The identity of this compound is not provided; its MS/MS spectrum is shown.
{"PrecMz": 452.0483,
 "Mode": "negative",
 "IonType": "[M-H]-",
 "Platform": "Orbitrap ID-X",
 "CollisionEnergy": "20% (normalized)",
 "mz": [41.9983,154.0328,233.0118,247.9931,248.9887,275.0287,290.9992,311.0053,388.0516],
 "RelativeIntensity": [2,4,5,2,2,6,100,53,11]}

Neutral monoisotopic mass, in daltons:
453.0561
Looking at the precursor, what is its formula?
C19H16ClFN3O5S-
Fragment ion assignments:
388.0516 C18H12ClFN3O4-, 290.9992 C13H8ClN2O2S-, 233.0118 C11H6ClN2O2-, 154.0328 C7H8NOS-
Fragment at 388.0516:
C18H12ClFN3O4-
Which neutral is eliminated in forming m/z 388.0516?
CH4OS
Key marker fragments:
41.9983 = cyanate
Composition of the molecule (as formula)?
C19H17ClFN3O5S
Count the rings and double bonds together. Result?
12
What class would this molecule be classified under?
Carboxylic acids and derivatives / Amino acids, peptides, and analogues
What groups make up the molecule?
carboxylic acid; amide; lactam; thioether; benzene ring; aryl fluoride; aryl chloride
Structure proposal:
Cc1onc(-c2c(F)cccc2Cl)c1C(=O)NC1C(=O)N2C1SC(C)(C)C2C(=O)O
What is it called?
Flucloxacillin
